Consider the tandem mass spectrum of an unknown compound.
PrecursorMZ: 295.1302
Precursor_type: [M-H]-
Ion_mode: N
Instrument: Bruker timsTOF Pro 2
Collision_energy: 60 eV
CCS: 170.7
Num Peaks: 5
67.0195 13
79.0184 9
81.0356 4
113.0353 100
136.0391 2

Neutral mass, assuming [M-H]-: 295.1302 + 1.0073 = 296.1375 Da.
Formula: C14H20N2O5, +0.9 ppm, RDBE 6 (one of 29 candidates at 10 ppm).
Top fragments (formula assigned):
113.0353 C4H5N2O2-, loss of C10H14O3
81.0356 C5H5O-, loss of C9H14N2O4
79.0184 C5H3O-, loss of C9H16N2O4
67.0195 C4H3O-, loss of C10H16N2O4
Confirmed: CCCC(CNC(=O)C(C)NC(=O)c1ccco1)C(=O)O (C14H20N2O5).
